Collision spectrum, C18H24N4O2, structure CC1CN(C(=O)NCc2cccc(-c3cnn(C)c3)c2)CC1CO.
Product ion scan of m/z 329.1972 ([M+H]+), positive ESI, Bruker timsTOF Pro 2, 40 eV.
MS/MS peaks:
   Product m/z         I(rel)          label
--------------------------------------------
        81.071            7.9          C6H9+
        98.097           12.9        C6H12N+
       103.055            7.5
       116.108           26.0       C6H14NO+
       130.066            8.4
       144.081            6.2
       155.061           10.0       C10H7N2+
       171.092          100.0      C11H11N2+
Collision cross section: 186.8
